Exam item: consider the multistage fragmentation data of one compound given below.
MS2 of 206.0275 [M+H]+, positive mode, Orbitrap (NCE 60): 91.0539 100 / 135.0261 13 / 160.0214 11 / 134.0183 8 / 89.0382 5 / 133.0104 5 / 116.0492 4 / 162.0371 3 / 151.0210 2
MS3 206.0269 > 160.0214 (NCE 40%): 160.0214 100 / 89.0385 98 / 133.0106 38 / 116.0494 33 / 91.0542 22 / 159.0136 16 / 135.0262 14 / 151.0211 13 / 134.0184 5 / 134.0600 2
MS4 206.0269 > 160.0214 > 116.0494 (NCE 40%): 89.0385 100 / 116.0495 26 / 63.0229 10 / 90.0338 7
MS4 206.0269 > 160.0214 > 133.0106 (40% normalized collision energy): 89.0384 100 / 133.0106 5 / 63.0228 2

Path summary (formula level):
C10H8NO2S+ -(CH2O2)-> C9H6NS+ -(CS)-> C8H6N+
C10H8NO2S+ -(CH2O2)-> C9H6NS+ -(CHN)-> C8H5S+
Q: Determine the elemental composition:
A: C10H7NO2S
Q: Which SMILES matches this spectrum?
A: O=C(O)c1cccc(-c2cscn2)c1
Q: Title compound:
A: 3-(1,3-thiazol-4-yl)benzoic acid
